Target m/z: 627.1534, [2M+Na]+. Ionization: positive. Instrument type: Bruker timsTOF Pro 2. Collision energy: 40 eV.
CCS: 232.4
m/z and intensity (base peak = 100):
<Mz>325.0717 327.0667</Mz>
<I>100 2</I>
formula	C16H15ClN2O2
